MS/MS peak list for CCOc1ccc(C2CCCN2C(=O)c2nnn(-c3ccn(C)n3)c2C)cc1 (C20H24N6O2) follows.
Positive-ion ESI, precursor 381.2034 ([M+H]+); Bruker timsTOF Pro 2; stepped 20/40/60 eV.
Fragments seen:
high, over 30% | 122.072,147.081 [C10H11O+],175.112 [C12H15O+],190.073 [C8H8N5O+],259.131 [C12H15N6O+],284.140 [C16H18N3O2+]
mid, 5 to 30% | 91.055 [C7H7+],93.045,107.050 [C7H7O+],107.061,109.077,121.040,134.072,162.067 [C8H8N3O+],164.083 [C8H10N3O+],231.125 [C12H15N4O+]
Ion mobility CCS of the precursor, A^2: 197.3
